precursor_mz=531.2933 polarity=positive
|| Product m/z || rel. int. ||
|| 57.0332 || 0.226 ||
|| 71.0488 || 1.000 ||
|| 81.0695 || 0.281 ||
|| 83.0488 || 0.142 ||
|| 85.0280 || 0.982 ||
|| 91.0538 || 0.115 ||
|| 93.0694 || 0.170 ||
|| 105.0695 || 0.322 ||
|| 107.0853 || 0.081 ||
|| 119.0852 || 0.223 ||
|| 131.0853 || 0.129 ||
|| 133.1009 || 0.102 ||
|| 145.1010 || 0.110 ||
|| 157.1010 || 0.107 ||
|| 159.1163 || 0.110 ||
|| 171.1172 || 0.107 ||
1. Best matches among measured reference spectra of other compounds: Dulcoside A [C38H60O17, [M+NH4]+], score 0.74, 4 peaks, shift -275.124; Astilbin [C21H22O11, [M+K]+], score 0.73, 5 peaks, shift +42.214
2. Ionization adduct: [M+H]+
3. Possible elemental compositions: C31H41ClF2N2O (-2.9 ppm), C30H42O8 (-3.7 ppm), C33H45Cl2F (-4.2 ppm), C23H44F2N2O7S (+4.3 ppm); 107 CHNOPSFCl formulas within 5 ppm
4. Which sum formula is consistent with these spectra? C30H42O8
5. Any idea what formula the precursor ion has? C30H43O8+
6. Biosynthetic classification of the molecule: Terpenoids; Steroids
7. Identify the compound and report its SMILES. CC1OC(OC2C=C3CCC4C(CCC5(C)C(c6ccc(=O)oc6)CCC45O)C3(C)CC2)C(O)C(O)C1O
8. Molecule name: proscillaridin
9. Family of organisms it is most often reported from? Hyacinthaceae
10. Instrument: Orbitrap ID-X
11. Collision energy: 60% (normalized)
